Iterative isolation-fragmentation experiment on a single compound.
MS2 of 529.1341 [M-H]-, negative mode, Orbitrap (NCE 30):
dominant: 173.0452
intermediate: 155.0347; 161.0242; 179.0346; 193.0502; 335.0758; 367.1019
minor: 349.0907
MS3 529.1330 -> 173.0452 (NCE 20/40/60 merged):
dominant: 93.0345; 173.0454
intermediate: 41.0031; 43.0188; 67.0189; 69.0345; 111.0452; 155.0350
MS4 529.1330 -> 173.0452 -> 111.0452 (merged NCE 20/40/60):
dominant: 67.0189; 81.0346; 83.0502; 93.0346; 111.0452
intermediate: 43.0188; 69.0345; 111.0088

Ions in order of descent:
C26H25O12- -(C19H16O7)-> C7H9O5- -(CH2O3)-> C6H7O2-
Q: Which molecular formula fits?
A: C26H26O12
Q: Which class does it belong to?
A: Alcohols and polyols
Q: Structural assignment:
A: COc1ccc(C=CC(=O)OC2C(O)CC(O)(C(=O)O)CC2OC(=O)C=Cc2ccc(O)c(O)c2)cc1O
